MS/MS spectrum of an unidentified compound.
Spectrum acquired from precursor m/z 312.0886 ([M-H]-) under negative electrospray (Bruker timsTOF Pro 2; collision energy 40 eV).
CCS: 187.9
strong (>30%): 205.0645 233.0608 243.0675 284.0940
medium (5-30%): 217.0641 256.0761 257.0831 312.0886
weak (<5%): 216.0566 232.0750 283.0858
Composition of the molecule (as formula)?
C18H11N5O
Elucidated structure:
O(c1ccc(-c2nc3cc(C#N)ccc3[nH]2)cc1)c1cnccn1
